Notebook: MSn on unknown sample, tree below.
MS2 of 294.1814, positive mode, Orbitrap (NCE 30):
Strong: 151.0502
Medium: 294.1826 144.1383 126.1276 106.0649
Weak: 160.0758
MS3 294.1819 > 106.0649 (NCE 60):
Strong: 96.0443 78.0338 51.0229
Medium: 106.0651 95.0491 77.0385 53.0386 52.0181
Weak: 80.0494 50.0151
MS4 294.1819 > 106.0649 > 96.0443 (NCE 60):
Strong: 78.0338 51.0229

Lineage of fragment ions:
C15H24N3O3+ -(C8H16N2O3)-> C7H8N+
{"adduct": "[M+H]+", "formula": "C15H23N3O3", "smiles": "COc1cc(NC(=O)N2CCC(O)CC(C)(C)C2)ccn1"}
